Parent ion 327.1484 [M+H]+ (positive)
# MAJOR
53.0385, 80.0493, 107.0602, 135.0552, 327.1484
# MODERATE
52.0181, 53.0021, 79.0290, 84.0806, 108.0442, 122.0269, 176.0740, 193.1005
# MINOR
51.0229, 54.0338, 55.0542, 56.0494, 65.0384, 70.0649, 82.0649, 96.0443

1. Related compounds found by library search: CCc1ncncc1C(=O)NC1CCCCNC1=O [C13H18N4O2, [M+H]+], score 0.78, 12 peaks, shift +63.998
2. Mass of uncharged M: 326.1413
3. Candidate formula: C14H22N4O3S
4. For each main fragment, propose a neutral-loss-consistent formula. 176.0740 C7H14NO2S+, 135.0552 C7H7N2O+, 108.0442 C6H6NO+, 107.0602 C6H7N2+, 80.0493 C5H6N+, 79.0290 C4H3N2+, 53.0385 C4H5+, 53.0021 C3HO+
5. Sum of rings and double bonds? 6
6. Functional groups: amide; sulfonamide; piperidine; pyrimidine
7. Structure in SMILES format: CCc1ncncc1C(=O)NC1CCN(S(=O)(=O)CC)CC1
8. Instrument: Orbitrap ID-X, MSn scans merged into one pseudo-MS2
9. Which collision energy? merged NCE 20/30/40/60
